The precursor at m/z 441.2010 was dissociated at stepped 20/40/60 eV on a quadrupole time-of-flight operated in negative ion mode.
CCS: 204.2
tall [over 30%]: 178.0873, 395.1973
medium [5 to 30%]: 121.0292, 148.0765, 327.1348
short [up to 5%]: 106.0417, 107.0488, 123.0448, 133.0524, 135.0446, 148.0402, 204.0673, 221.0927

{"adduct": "[M+HCOO]-", "formula": "C23H28N2O4", "name": "N-{[2-(cyclopentyloxy)phenyl]methyl}-2-(3-hydroxyphenyl)morpholine-4-carboxamide", "smiles": "O=C(NCc1ccccc1OC1CCCC1)N1CCOC(c2cccc(O)c2)C1"}
